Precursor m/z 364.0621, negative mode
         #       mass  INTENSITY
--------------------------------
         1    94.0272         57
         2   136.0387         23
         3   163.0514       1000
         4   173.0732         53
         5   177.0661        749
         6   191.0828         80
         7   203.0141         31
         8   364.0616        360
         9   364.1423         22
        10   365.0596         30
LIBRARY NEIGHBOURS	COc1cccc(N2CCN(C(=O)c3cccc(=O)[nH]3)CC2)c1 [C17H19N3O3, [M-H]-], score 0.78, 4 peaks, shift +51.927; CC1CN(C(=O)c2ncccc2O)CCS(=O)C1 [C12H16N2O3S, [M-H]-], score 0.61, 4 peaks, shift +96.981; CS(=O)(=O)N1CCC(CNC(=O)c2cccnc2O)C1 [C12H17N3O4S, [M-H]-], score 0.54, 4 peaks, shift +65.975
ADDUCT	[M-H]-
FORMULA	C17H17Cl2N3O2
SMILES	CC1CN(c2cc(Cl)ccc2Cl)CCN1C(=O)c1cccc(=O)[nH]1
INSTRUMENT	Bruker timsTOF Pro 2
COLLISION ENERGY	20 eV
CCS	192.1
